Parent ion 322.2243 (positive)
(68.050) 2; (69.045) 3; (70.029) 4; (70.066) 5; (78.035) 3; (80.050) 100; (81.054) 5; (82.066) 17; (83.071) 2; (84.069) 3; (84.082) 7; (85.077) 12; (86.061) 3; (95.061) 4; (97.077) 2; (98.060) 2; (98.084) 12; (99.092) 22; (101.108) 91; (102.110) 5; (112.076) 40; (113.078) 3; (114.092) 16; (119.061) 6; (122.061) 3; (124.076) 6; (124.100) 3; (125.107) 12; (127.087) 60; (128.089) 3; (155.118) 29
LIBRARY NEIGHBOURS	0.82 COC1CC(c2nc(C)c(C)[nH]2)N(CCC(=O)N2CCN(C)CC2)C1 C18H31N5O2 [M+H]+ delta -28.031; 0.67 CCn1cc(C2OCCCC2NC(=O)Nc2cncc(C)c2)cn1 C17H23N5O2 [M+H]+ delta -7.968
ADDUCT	[M+H]+
FORMULA	C16H27N5O2
GROUPS	amide, methoxy, tertiary amine, piperazine, pyrrolidine, imidazole
SMILES	COC1CC(c2ncc[nH]2)N(CCC(=O)N2CCN(C)CC2)C1
NAME	3-[(4R)-2-(1H-imidazol-2-yl)-4-methoxypyrrolidin-1-yl]-1-(4-methylpiperazin-1-yl)propan-1-one
INSTRUMENT	Bruker timsTOF Pro 2
COLLISION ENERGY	60 eV
CCS	179.1
